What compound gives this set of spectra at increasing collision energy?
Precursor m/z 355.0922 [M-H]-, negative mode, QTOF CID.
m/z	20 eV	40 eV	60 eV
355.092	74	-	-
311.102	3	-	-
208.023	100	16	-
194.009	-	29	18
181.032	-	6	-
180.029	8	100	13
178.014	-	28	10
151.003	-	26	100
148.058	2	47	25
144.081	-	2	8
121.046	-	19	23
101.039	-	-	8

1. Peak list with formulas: 208.023 C10H7FNOS-; 194.009 C9H5FNOS-; 180.029 C9H7FNS-; 178.014 C9H5FNS-
2. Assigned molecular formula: C19H17FN2O2S
3. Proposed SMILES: CCc1ccc(NC(=O)Cn2c(-c3cccc(F)c3)csc2=O)cc1
